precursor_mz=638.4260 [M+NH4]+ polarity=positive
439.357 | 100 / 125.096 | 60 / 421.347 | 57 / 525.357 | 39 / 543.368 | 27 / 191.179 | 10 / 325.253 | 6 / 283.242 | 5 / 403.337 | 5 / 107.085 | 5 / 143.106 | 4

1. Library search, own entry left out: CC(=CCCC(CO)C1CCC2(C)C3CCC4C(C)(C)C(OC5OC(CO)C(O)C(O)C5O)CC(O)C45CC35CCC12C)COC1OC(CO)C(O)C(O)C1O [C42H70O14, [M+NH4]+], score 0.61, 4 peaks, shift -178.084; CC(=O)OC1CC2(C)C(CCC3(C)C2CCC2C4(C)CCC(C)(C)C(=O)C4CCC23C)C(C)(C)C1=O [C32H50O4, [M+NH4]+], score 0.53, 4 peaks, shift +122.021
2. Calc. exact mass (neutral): 620.3924
3. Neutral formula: C35H56O9
4. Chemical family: Lipids and lipid-like molecules > Prenol lipids > Triterpenoids
5. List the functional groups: carboxylic acid; ester; alcohol; steroid-type tetracycle
6. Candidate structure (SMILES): OC(C)(CCC(O)C(=C)C)C1(O)CCC2(C)C1C(OC(C)=O)CC1C3(C)CCC(OC(=O)CC(=O)O)C(C)(C)C3CCC12C
7. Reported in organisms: Betula pendula
8. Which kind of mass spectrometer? Orbitrap ID-X
9. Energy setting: NCE 15
